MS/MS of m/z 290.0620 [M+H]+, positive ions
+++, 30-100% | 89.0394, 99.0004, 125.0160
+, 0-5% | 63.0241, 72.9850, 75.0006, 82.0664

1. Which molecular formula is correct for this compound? C12H16ClNO3S
2. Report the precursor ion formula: C12H17ClNO3S+
3. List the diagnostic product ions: 125.0160 = chlorobenzyl
4. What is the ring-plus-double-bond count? 5
5. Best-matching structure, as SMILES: Cc1ccc(S(=O)(=O)N2CCCC(O)C2)cc1Cl
6. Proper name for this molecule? (3S)-1-(3-chloro-4-methylbenzenesulfonyl)piperidin-3-ol
7. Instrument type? Bruker timsTOF Pro 2
8. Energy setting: 60 eV
9. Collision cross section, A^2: 160.4
